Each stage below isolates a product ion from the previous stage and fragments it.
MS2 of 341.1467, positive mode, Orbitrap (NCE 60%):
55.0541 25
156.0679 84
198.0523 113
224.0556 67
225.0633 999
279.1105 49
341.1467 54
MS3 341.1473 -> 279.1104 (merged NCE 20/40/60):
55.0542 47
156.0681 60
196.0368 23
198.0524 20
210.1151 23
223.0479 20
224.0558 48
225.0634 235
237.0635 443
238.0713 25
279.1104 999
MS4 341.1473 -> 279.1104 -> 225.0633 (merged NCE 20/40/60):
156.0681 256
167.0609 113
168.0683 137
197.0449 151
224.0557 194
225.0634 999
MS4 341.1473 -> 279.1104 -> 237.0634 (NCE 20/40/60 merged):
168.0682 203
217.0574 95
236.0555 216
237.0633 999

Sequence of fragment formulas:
C17H20F3N2O2+ -(C2H6O2)-> C15H14F3N2+ -(C4H6)-> C11H8F3N2+
C17H20F3N2O2+ -(C2H6O2)-> C15H14F3N2+ -(C3H6)-> C12H8F3N2+
Adduct	[M+H]+
Formula	C17H19F3N2O2
Smiles	OCCOC1CCN(c2ccnc3cc(C(F)(F)F)ccc23)CC1
